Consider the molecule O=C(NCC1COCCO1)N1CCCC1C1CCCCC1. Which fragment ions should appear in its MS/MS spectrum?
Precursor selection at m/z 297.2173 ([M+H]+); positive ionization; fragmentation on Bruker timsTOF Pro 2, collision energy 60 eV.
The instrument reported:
intense: 79.0545, 81.0702, 95.0860. moderate: 67.0546, 69.0698, 70.0654, 72.0446, 77.0387, 82.0655, 91.0552, 93.0705, 96.0815, 98.0607, 99.0685, 100.0765, 110.0974, 136.1140, 152.1445. faint: 124.1136, 134.0977.
